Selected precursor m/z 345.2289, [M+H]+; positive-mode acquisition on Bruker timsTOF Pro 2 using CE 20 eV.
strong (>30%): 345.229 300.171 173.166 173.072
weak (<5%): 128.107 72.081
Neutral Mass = 344.2212
Formula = C19H28N4O2
Smiles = Cc1cccn2cc(CC(=O)N(CCN(C)C)CC3CCCO3)nc12
Name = N-[2-(dimethylamino)ethyl]-2-{8-methylimidazo[1,2-a]pyridin-2-yl}-N-[(oxolan-2-yl)methyl]acetamide
